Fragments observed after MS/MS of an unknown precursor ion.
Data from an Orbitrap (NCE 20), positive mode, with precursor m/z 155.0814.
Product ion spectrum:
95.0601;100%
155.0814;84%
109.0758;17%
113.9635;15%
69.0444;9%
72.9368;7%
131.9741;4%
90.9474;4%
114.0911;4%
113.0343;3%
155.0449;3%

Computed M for [M+H]+: 155.0814 - 1.0073 = 154.0741
We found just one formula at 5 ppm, C7H10N2O2, with -0.7 ppm error and RDBE 4.
Interpretation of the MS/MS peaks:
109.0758 C6H9N2+, loss of formic acid (or H2O + CO) (CH2O2)
95.0601 C5H7N2+, loss of acetic acid (C2H4O2)
69.0444 C3H5N2+, loss of C4H6O2
It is 3-(1-methyl-1H-pyrazol-4-yl)propanoic acid, C7H10N2O2; SMILES string Cn1cc(CCC(=O)O)cn1.
